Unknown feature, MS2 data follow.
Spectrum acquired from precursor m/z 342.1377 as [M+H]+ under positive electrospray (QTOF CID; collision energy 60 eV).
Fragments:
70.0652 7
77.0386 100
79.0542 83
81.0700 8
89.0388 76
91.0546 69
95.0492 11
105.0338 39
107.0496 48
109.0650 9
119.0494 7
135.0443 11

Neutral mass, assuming [M+H]+: 342.1377 - 1.0073 = 341.1304 Da.
Of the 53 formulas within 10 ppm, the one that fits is C16H23NO5S (+2.1 ppm, RDBE 6).
Interpreting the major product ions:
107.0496 C7H7O+, loss of C9H17NO4S; hydroxybenzyl
91.0546 C7H7+, loss of C9H17NO5S; benzyl/tropylium
89.0388 C7H5+, loss of C9H19NO5S
79.0542 C6H7+, loss of C10H17NO5S
77.0386 C6H5+, loss of C10H19NO5S; phenyl
Fragment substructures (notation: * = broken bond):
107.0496 *c1ccc(OC)c(*)c1
The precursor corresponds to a C16H23NO5S species with structure COc1ccc(CC(=O)O)cc1S(=O)(=O)N1CCCC1C(C)C.
